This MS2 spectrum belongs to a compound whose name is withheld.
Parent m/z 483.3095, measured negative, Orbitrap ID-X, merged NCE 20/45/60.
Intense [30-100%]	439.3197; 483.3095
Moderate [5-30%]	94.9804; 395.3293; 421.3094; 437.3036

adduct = [M-H]-
formula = C30H44O5
smiles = C=C(C)C1CCC2(C(=O)O)CCC3(C(=O)O)C(CCC4C5(C)CCC(=O)C(C)(C)C5CCC43C)C12
reported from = Heteropanax fragrans, Gouania microcarpa
